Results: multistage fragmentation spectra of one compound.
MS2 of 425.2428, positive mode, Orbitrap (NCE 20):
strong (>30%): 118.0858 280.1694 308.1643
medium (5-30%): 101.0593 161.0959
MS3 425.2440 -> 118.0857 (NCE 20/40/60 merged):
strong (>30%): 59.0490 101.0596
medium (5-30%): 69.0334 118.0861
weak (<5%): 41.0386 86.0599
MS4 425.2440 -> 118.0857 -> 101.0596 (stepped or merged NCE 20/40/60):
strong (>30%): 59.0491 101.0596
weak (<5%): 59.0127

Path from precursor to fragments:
C25H33N2O4+ -(C20H21NO2)-> C5H12NO2+ -(H3N)-> C5H9O2+
adduct	[M+H]+
formula	C25H32N2O4
smiles	COC(=O)CCCNC(=O)C(Cc1ccccc1)NC(=O)c1ccc(C(C)(C)C)cc1
